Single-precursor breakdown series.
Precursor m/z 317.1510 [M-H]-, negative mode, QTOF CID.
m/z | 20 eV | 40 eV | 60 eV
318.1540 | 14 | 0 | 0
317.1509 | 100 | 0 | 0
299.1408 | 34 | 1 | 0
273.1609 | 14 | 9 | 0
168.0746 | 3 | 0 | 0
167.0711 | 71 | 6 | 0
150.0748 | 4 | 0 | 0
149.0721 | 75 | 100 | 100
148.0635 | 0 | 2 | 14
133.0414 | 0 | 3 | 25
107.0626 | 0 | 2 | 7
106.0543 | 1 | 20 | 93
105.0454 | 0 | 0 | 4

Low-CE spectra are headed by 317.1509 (C17H21N2O4-); high-CE spectra are headed by 149.0721 (C8H9N2O-).
{"fragments": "299.1408 C17H19N2O3-; 273.1609 C16H21N2O2-; 167.0711 C9H11O3-; 149.0721 C8H9N2O-; 133.0414 C7H5N2O-; 106.0543 C6H6N2-", "formula": "C17H22N2O4", "name": "1-{[(4-acetamidophenyl)carbamoyl]methyl}cyclohexane-1-carboxylic acid", "smiles": "CC(=O)Nc1ccc(NC(=O)CC2(C(=O)O)CCCCC2)cc1"}
